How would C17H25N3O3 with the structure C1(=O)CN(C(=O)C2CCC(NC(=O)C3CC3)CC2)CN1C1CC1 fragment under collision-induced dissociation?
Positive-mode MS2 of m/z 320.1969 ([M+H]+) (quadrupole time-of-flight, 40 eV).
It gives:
# Large (above 30% of base peak)
126.092 [C7H12NO+]
# Medium (5-30%)
81.070 [C6H9+],127.087 [C6H11N2O+],138.092 [C8H12NO+],194.118 [C11H16NO2+],235.145 [C13H19N2O2+]
# Small (below 5%)
70.065 [C4H8N+],95.049 [C6H7O+],95.086 [C7H11+],108.081 [C7H10N+],137.107 [C8H13N2+],166.086 [C9H12NO2+],183.113 [C9H15N2O2+],252.169
